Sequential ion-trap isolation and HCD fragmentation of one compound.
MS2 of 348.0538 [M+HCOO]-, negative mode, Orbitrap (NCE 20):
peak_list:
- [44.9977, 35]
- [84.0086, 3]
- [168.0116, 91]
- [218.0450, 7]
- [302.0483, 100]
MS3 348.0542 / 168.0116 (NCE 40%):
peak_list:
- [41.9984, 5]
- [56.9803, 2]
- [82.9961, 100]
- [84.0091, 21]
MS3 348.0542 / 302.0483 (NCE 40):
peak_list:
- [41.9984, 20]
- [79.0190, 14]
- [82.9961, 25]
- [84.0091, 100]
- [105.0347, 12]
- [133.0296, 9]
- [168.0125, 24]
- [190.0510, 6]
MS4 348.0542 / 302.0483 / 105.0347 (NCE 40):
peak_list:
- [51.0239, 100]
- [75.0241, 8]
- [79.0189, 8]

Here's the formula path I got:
C16H14NO6S-, minus C9H8O4 gives C7H6NO2S-
C16H14NO6S-, minus CH2O2 gives C15H12NO4S-, minus C8H7NO3S gives C7H5O-
Anyone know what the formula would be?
C15H13NO4S
Tentative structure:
O=C(NCC(O)c1ccc(-c2ccco2)o1)c1cccs1
